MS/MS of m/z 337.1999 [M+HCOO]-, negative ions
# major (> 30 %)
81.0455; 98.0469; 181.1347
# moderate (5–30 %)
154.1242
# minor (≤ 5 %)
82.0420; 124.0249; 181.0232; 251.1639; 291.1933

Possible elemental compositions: C14H24N6O (+1.8 ppm), C12H29N4O2P (-3.8 ppm), C13H29ClN4O (-4.4 ppm), C13H28N2O5 (+6.4 ppm), C16H30F2S (-6.6 ppm); 12 CHNOPSFCl formulas within 10 ppm
Assigned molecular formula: C14H24N6O
Q: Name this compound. 3-[(1-cyclopropyl-1H-1,2,3,4-tetrazol-5-yl)methyl]-1-(2,6-dimethylcyclohexyl)urea
What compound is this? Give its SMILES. CC1CCCC(C)C1NC(=O)NCc1nnnn1C1CC1
MS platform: Bruker timsTOF Pro 2
Energy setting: 40 eV
CCS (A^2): 178.6
